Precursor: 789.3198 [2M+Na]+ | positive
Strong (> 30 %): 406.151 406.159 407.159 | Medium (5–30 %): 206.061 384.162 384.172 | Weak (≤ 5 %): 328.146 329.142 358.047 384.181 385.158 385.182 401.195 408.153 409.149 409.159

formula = C24H21N3O2
precursor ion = C48H42N6NaO4+
fragments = 328.146 C21H18N3O+; 206.061 C14H8NO+
groups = amide; nitrile; benzene ring
smiles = CCC(=O)Nc1ccc(NC(=O)c2ccccc2-c2ccccc2C#N)cc1C
instrument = Bruker timsTOF Pro 2
collision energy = stepped 20/40/60 eV
ccs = 274.4
